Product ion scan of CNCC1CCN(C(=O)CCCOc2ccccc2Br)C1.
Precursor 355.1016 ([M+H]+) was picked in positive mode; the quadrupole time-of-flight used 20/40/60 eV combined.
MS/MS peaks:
over 30%: 183.1498 [C10H19N2O+] / 355.1022 [C16H24BrN2O2+] | 5 to 30%: 84.0812 [C5H10N+] / 115.1235 [C6H15N2+] | up to 5%: 113.1074 [C6H13N2+] / 140.1073 [C8H14NO+]
Collision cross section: 164.3
